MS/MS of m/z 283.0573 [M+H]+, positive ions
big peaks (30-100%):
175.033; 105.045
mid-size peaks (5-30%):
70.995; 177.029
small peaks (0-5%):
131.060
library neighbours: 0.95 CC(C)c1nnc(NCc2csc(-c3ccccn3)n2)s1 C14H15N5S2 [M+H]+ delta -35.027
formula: C12H14N2O2S2
smiles: OCC(O)CSCc1csc(-c2ccccn2)n1
instrument: Bruker timsTOF Pro 2
collision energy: 40 eV
ccs: 155.2
